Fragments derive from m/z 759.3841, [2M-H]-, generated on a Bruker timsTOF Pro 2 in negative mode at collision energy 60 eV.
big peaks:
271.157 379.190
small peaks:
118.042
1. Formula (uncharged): C20H24N6O2
2. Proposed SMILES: Cc1nc(C(=O)N2CCC(C3OCCC3Nc3ccc(C#N)cn3)CC2)c[nH]1
